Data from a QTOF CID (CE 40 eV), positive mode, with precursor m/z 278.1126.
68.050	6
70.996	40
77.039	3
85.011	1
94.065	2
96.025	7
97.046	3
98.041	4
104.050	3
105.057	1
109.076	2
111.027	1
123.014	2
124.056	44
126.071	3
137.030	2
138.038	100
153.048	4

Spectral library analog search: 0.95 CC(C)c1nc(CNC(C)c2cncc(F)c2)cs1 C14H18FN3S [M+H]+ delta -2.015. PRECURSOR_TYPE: [M+H]+. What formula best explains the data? C14H16FN3S. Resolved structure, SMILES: CC(NCc1csc(C2CC2)n1)c1cncc(F)c1.
